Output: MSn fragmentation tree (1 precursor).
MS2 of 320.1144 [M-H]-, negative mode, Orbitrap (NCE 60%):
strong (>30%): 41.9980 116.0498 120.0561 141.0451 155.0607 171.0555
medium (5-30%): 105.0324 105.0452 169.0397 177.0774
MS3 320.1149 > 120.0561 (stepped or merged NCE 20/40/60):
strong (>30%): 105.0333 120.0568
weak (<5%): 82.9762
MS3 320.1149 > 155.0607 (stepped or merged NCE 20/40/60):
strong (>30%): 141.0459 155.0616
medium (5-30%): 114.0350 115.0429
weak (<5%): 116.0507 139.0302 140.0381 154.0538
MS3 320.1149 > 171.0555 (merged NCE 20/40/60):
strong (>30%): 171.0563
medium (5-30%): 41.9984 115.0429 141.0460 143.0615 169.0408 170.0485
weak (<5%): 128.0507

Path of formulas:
C17H14N5O2- -(C11H8N2O2)-> C6H6N3-
C17H14N5O2- -(C7H7N3O2)-> C10H7N2-
C17H14N5O2- -(C7H7N3O)-> C10H7N2O-
FORMULA: C17H15N5O2
SMILES: Cn1cccc1-c1noc(CNC(=O)c2ccc3[nH]ccc3c2)n1
